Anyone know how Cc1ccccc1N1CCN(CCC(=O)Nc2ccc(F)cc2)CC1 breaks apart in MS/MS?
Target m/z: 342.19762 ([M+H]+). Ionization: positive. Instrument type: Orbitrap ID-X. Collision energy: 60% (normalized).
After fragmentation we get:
m/z       int
-------------------
42.03364  77
70.06472  999
118.06472 141
121.02782 22
131.07256 87
146.09599 733
174.11491 278
189.13835 213
